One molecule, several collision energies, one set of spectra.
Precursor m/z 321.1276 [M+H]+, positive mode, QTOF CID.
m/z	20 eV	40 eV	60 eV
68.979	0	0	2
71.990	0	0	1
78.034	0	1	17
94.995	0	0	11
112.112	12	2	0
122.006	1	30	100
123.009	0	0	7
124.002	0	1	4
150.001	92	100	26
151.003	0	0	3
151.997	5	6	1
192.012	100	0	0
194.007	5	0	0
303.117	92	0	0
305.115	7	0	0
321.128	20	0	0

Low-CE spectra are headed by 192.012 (C9H6NO2S+); high-CE spectra are headed by 122.006 (C6H4NS+).
1. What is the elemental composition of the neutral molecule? C16H20N2O3S
2. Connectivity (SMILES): C1CN(C(=O)c2c(-c3cccs3)noc2C)CC1C(C)(C)O
